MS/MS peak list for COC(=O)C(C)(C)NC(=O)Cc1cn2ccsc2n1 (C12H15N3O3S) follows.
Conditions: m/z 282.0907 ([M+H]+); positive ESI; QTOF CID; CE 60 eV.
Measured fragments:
110.0065 [6] / 111.0018 [65] / 137.0173 [100] C6H5N2S+ / 165.0122 [2] C7H5N2OS+
